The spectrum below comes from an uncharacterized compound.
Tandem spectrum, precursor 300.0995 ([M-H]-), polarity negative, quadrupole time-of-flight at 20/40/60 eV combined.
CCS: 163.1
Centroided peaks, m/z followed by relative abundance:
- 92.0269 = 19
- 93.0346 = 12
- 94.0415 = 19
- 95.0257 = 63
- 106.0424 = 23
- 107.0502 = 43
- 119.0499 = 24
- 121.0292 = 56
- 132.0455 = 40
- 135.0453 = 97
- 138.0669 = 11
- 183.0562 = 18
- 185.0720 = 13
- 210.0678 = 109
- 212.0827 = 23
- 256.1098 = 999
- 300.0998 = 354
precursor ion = C15H14N3O4-
fragments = 256.1098 C14H14N3O2-, 210.0678 C12H8N3O-, 135.0453 C8H7O2-, 132.0455 C8H6NO-, 121.0292 C7H5O2-, 107.0502 C7H7O-, 95.0257 C4H3N2O-
formula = C15H15N3O4
groups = carboxylic acid, phenol, aniline nitrogen, benzene ring, morpholine
smiles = O=C(O)c1cnc(N2CCOC(c3cccc(O)c3)C2)cn1
